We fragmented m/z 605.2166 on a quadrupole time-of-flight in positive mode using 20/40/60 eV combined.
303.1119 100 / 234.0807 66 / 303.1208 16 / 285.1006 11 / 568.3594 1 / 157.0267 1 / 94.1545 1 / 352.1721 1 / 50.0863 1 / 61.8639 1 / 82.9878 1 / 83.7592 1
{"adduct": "[2M+H]+", "neutral_mass": "302.1049", "formula": "C11H18N4O4S", "smiles": "O=C(O)CCCS(=O)(=O)N1CCCC(n2ccnn2)C1"}
